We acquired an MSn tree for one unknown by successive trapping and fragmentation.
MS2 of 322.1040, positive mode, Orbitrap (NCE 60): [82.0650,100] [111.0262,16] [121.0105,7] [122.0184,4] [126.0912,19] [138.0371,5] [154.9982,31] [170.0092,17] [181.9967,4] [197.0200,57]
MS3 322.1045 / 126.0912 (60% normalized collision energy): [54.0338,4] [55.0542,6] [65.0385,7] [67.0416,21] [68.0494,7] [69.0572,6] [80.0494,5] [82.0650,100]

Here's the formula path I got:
C15H20N3OS2+, minus C8H8N2S2 gives C7H12NO+
1. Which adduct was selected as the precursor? [M+H]+
2. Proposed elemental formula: C15H19N3OS2
3. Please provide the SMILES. Cc1ccc(-c2csc(NC(=O)CCC3CCNC3)n2)s1
